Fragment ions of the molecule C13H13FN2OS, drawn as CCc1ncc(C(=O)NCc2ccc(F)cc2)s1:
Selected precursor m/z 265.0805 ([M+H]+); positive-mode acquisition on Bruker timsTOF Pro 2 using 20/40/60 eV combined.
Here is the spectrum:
small: 83.030 | medium: 109.045 [C7H6F+]	86.007 | large: 265.081 [C13H14FN2OS+]	114.038 [C5H8NS+]	99.014
